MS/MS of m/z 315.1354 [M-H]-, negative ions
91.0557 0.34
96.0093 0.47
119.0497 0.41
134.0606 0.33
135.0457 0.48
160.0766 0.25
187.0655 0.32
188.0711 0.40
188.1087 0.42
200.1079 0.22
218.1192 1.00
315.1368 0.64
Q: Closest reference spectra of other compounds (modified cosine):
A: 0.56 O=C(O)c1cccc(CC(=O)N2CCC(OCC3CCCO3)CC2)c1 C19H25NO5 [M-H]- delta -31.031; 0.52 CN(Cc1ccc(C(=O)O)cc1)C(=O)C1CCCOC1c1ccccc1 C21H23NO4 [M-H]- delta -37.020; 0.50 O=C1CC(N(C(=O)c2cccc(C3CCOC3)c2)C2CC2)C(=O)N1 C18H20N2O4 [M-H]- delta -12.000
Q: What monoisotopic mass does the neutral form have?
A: 316.1423
Q: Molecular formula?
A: C17H20N2O4
Q: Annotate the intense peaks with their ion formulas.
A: 218.1192 C13H16NO2-, 188.1087 C12H14NO-, 96.0093 C4H2NO2-
Q: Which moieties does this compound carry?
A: amide, imide, alcohol, benzene ring, pyrrolidine
Q: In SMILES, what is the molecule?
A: O=C1CC(Cc2ccc(C(=O)N3CCCC3CO)cc2)C(=O)N1
Q: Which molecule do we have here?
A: 3-({4-[(2R)-2-(hydroxymethyl)pyrrolidine-1-carbonyl]phenyl}methyl)pyrrolidine-2,5-dione
Q: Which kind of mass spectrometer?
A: Bruker timsTOF Pro 2
Q: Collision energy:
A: 40 eV
Q: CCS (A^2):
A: 171.2
